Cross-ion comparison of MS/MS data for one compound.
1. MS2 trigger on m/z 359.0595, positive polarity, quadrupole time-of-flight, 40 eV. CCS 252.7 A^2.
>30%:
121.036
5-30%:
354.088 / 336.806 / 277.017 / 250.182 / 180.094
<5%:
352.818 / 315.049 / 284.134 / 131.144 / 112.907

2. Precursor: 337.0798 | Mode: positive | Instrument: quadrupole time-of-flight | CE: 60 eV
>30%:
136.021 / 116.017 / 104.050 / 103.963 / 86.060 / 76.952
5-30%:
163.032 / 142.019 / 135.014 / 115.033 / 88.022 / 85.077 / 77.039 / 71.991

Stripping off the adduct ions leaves 336.0703 from 359.0595 as [M+Na]+, 336.0725 from 337.0798 as [M+H]+.
Which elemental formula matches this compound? C14H16N4O2S2. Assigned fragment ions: from the [M+H]+ precursor, 116.017 C4H6NOS+; 115.033 C4H7N2S+; 88.022 C3H6NS+; 86.060 C4H8NO+; 77.039 C6H5+. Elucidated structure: CC(=O)NCCNC(=O)CSc1nc(-c2ccccc2)ns1.
